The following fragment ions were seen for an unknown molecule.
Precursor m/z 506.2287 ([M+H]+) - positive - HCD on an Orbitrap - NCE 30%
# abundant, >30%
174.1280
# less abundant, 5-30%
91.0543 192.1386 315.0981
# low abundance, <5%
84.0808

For [M+H]+ the neutral molecule weighs 506.2287 - 1.0073 = 505.2214.
Q: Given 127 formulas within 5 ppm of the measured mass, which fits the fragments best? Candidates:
C28H31N3O6 +0.3 ppm, 100%
C34H29F2NO -0.6 ppm, 100%
C18H29F2N9O6 +1.1 ppm, 100%
Result: C28H31N3O6 (+0.3 ppm, RDBE 15). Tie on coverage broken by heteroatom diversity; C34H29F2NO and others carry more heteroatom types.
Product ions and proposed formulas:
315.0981 C16H15N2O5+, loss of C12H17NO
192.1386 C12H18NO+, loss of C16H14N2O5
174.1280 C12H16N+, loss of C16H16N2O6
91.0543 C7H7+, loss of C21H25N3O6; benzyl/tropylium
Fragmentation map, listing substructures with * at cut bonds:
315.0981 *C(=O)C1=C(C)NC(C)=C(C(=O)OC)C1c1cccc([N+](=O)[O-])c1
192.1386 *OC1CCCN(Cc2ccccc2)C1
174.1280 *C1CCCN(Cc2ccccc2)C1
91.0543 *Cc1ccccc1
It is Benidipine, C28H31N3O6; SMILES string COC(=O)C1=C(C)NC(C)=C(C(=O)OC2CCCN(Cc3ccccc3)C2)C1c1cccc([N+](=O)[O-])c1.
Into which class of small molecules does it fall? Piperidines / Benzylpiperidines
